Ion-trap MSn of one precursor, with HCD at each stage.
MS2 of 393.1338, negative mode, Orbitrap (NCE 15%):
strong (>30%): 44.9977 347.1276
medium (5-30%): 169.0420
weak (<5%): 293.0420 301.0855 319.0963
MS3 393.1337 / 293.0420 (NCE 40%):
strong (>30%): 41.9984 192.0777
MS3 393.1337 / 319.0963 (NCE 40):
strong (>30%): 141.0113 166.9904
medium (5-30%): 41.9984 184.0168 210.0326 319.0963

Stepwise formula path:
C18H22ClN4O4-, minus C3H6O2 gives C15H16ClN4O2-
Adduct: [M+HCOO]-
Formula: C17H21ClN4O2
Smiles: CCOc1c(Cl)cccc1CC(=O)NC1CCc2nnn(C)c2C1
